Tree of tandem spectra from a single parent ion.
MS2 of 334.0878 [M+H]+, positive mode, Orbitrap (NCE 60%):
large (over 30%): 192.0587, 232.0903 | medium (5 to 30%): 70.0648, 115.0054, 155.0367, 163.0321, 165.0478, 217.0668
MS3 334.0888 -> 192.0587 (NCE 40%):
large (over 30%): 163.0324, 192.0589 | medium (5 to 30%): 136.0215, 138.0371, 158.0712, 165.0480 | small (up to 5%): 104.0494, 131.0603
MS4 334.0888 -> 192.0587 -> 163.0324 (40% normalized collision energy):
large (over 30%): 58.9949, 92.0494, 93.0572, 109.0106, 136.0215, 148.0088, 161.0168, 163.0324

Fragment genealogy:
C15H17ClN5S+ -(C6H7ClN2)-> C9H10N3S+ -(CH3N)-> C8H7N2S+
{"formula": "C15H16ClN5S", "smiles": "C1C(Cn2cc(Cl)cn2)CN1c1ncnc2sc(C)c(C)c12"}
